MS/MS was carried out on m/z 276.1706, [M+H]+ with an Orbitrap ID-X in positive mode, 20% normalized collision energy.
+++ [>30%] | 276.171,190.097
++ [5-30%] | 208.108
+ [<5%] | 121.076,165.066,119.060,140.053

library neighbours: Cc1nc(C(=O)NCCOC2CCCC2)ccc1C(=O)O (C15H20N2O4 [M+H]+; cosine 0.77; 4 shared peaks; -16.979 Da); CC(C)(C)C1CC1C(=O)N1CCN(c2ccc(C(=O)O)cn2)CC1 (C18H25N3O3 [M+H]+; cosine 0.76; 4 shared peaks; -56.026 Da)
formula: C15H21N3O2
smiles: CCC1(C)COCCN1C(=O)c1ccnc(C2CC2)n1
name: 4-(2-cyclopropylpyrimidine-4-carbonyl)-3-ethyl-3-methylmorpholine
